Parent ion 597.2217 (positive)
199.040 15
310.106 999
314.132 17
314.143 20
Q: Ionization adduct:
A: [2M+Na]+
Q: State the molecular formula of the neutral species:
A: C16H17NO4
Q: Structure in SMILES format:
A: Cc1ccc2oc(C(=O)NC3CCCC3C(=O)O)cc2c1
Q: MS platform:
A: Bruker timsTOF Pro 2
Q: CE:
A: 40 eV
Q: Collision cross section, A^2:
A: 238.5
